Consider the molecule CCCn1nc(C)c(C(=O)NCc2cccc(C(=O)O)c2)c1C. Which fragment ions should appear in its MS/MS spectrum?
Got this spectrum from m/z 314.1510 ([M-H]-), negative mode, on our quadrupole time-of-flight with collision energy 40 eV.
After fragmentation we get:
high [30-100%] | 137.109 [C8H13N2-] / 95.062 [C5H7N2-]
mid [5-30%] | 104.051 [C7H6N-] / 94.054 [C5H6N2-] / 180.114 [C9H14N3O-] / 228.114 [C13H14N3O-]
